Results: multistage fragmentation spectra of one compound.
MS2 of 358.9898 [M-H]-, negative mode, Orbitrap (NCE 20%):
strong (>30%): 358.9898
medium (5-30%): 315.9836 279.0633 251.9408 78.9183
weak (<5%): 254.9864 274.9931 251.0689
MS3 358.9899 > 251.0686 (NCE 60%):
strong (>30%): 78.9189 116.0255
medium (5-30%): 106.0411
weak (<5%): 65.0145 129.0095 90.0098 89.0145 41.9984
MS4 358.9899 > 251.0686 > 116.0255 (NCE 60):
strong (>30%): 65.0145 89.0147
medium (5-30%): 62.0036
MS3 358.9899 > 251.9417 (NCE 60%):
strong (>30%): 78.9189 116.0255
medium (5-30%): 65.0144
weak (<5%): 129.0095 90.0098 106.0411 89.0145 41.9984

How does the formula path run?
C13H8BrN6O2- -(CHBrO)-> C12H7N6O-
Chemical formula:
C13H9BrN6O2
Inferred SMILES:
Cn1cc(-c2noc(-c3cc(Br)cc4[nH]c(=O)[nH]c34)n2)cn1
Compound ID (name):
6-bromo-4-[3-(1-methyl-1H-pyrazol-4-yl)-1,2,4-oxadiazol-5-yl]-2,3-dihydro-1H-1,3-benzodiazol-2-one
